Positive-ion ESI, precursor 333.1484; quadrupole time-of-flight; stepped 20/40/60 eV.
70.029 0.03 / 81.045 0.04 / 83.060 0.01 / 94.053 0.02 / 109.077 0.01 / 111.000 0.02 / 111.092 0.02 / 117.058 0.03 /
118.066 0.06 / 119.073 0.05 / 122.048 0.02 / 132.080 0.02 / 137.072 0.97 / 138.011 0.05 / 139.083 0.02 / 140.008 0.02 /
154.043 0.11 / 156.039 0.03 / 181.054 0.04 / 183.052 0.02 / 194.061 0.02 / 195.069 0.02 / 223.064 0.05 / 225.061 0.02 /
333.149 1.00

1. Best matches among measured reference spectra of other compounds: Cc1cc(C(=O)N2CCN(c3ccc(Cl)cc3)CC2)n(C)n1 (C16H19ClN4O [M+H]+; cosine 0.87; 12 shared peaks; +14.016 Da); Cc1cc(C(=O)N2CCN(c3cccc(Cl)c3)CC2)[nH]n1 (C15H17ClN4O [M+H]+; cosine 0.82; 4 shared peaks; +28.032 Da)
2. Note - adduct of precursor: [M+H]+
3. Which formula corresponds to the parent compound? C17H21ClN4O
4. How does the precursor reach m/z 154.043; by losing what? C9H13N3O
5. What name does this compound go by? 1-(2-chlorophenyl)-4-(3-ethyl-1-methyl-1H-pyrazole-5-carbonyl)piperazine
6. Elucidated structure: CCc1cc(C(=O)N2CCN(c3ccccc3Cl)CC2)n(C)n1
